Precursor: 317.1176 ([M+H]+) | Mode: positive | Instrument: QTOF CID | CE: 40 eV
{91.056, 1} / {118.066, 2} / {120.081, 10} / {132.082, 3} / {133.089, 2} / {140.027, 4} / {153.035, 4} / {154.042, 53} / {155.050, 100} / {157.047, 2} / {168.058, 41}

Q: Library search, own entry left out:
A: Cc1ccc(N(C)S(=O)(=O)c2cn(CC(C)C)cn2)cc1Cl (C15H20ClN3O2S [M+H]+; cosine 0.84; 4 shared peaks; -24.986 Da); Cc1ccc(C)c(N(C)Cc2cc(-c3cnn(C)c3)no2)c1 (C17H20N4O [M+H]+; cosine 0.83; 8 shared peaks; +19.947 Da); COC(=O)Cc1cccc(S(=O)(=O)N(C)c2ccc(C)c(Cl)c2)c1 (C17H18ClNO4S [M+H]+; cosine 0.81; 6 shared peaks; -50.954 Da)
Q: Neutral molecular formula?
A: C16H17ClN4O
Q: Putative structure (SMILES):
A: CN(Cc1cc(-c2cnn(C)c2)no1)c1ccc(C)c(Cl)c1
